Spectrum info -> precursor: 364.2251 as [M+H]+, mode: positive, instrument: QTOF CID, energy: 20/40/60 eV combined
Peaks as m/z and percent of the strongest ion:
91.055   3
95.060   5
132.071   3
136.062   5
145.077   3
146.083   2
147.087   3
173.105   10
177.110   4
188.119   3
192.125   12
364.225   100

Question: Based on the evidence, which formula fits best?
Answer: C20H25N7
Question: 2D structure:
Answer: Cn1nccc1C1=CC2CCC(C1)N2c1ccc2nnc(C(C)(C)C)n2n1
